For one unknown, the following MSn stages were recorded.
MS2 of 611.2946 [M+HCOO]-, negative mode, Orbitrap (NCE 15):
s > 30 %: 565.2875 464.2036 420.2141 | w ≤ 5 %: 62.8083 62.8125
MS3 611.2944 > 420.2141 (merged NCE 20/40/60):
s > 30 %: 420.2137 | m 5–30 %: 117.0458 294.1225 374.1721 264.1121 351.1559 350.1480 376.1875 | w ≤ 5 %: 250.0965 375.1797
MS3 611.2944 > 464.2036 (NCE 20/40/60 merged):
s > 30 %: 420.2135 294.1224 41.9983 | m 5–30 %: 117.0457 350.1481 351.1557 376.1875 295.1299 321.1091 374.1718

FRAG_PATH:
C29H39N8O7- -(C6H13NO3)-> C23H26N7O4-
formula: C28H38N8O5
smiles: CC1CN(C(=O)Nc2ccc(-c3nc(N4CCOCC4)c4cnn(CCCCCCC(=O)NO)c4n3)cc2)CCO1
name: HDACs/mTOR Inhibitor 1
